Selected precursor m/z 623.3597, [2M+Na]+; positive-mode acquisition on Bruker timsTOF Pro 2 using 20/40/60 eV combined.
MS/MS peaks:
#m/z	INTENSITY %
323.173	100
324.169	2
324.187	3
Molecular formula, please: C18H24N2O2
